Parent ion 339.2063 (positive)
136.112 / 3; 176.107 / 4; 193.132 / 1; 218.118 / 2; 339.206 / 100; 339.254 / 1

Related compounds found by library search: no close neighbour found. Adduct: [M+H]+. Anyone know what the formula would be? C21H26N2O2. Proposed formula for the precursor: C21H27N2O2+. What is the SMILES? Cc1ccccc1CCC(=O)NC(c1cccnc1)C1CCOCC1. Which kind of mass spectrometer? Orbitrap ID-X. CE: NCE 20%.
